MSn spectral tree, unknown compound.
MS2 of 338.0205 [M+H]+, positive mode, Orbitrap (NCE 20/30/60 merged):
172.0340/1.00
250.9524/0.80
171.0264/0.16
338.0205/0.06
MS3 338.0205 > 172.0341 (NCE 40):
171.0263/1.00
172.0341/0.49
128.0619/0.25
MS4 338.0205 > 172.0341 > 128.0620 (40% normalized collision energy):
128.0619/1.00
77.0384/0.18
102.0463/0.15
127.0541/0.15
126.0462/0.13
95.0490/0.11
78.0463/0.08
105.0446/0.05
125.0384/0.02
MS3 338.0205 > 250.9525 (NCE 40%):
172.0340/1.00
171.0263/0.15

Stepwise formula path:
C15H17BrNOS+ -(C4H9BrNO)-> C11H8S+ -(CS)-> C10H8+
C15H17BrNOS+ -(C4H9NO)-> C11H8BrS+
Q: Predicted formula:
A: C15H16BrNOS
Q: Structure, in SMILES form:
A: Brc1cc(CN2CCOCC2)c(-c2ccccc2)s1
Q: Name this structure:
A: 4-[(5-bromo-2-phenyl-3-thienyl)methyl]morpholine
